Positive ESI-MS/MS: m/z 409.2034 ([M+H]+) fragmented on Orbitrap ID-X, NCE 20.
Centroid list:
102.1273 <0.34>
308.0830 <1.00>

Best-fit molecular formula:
C23H25FN4O2
Note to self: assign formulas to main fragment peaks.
308.0830 C17H11FN3O2+, 102.1273 C6H16N+
How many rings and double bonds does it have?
13
What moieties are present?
amide, benzene ring, pyrazole, aryl fluoride
Give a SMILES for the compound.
n1(-c2ccccc2)ncc(C(=O)N(CCC)CCC)c1NC(=O)c1cccc(F)c1
